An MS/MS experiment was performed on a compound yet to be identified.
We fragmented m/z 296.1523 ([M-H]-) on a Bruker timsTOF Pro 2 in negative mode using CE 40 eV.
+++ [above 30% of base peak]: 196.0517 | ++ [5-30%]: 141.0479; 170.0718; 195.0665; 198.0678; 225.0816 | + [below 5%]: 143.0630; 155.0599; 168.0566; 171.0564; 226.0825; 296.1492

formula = C16H19N5O
smiles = CN(C)C1CN(C(=O)Nc2cnc(-c3ccccc3)nc2)C1
name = 3-(dimethylamino)-N-(2-phenylpyrimidin-5-yl)azetidine-1-carboxamide
